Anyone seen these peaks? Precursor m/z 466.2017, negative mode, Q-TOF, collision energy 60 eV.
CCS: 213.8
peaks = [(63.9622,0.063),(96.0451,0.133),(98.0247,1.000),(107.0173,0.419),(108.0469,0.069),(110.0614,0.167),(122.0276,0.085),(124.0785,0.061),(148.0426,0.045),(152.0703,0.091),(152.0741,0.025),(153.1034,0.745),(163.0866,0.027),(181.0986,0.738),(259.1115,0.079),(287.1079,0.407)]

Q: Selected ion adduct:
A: [M+HCOO]-
Q: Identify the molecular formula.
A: C21H31N3O4S
Q: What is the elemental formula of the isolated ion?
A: C22H32N3O6S-
Q: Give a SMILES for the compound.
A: CCCS(=O)(=O)N1CCC(NC(=O)C2CC(=O)N(c3ccccc3CC)C2)CC1
